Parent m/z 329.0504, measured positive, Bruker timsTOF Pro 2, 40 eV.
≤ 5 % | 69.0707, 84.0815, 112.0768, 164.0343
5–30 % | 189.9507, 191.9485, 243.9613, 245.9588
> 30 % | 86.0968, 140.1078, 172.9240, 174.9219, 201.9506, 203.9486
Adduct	[M+H]+
Formula	C13H17BrN2O3
Name	5-bromo-N-[3-oxo-3-(piperidin-1-yl)propyl]furan-2-carboxamide
Smiles	O=C(NCCC(=O)N1CCCCC1)c1ccc(Br)o1
